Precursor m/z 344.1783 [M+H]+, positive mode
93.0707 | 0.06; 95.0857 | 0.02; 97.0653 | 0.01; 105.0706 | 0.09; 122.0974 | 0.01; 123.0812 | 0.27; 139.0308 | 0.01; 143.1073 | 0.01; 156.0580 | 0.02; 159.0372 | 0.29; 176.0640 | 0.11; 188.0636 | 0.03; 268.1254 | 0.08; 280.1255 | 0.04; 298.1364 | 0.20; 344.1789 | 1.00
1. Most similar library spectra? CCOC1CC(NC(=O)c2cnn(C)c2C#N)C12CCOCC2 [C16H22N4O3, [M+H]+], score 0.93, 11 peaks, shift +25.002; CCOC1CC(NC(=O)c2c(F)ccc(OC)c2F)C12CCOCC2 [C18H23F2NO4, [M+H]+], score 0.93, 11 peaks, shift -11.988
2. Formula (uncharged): C16H23F2N3O3
3. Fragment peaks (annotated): 298.1364 C14H18F2N3O2+; 176.0640 C6H8F2N3O+; 159.0372 C6H5F2N2O+
4. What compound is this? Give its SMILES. CCOC1CC(NC(=O)c2ccnn2CC(F)F)C12CCOCC2
5. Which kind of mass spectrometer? Bruker timsTOF Pro 2
6. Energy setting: 20 eV
7. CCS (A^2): 182.8
